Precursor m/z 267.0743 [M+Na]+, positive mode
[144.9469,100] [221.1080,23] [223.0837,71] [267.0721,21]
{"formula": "C13H12N2O3", "rdbe": "9", "smiles": "O=C(O)c1nc(-c2ccccc2)n2c1COCC2", "instrument": "Orbitrap ID-X", "collision_energy": "NCE 30"}
